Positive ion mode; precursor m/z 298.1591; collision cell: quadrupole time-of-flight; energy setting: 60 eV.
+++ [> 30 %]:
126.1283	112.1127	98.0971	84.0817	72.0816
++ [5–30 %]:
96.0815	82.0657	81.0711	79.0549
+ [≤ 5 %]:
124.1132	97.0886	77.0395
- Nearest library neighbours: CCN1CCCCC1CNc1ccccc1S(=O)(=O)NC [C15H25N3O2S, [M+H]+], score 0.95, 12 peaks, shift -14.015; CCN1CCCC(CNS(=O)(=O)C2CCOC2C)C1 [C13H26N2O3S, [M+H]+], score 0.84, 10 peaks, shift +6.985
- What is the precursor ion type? [M+H]+
- Mass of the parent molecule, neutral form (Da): 297.1511
- Formula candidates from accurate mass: C14H20F5N (+0.8 ppm), C12H17F2N7 (+1.6 ppm), C14H23N3O2S (+2.4 ppm), C11H21F2N3O4 (+6.1 ppm); 21 CHNOPSFCl formulas within 10 ppm
- What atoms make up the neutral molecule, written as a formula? C14H23N3O2S
- Identify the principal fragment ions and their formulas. 126.1283 C8H16N+; 112.1127 C7H14N+; 98.0971 C6H12N+; 84.0817 C5H10N+; 72.0816 C4H10N+
- Calculate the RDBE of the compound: 5
- Any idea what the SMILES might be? CCN1CCCCC1CNc1ccccc1S(N)(=O)=O
